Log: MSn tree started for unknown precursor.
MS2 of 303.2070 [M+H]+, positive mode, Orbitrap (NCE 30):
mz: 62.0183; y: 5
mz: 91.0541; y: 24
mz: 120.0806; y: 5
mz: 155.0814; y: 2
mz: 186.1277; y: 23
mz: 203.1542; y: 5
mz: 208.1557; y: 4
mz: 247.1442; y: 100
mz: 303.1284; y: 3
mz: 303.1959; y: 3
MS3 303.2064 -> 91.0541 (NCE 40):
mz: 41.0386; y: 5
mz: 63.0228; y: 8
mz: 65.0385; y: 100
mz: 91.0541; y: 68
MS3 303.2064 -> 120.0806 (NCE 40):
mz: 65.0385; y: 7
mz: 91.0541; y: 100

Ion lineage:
C18H27N2O2+ -(C11H20N2O2)-> C7H7+
C18H27N2O2+ -(C10H17NO2)-> C8H10N+
Question: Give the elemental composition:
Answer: C18H26N2O2
Question: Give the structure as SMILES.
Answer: CC(C)(C)OC(=O)N1CCCC12CN(Cc1ccccc1)C2
Question: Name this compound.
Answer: tert-butyl 2-benzyl-2,5-diazaspiro[3.4]octane-5-carboxylate
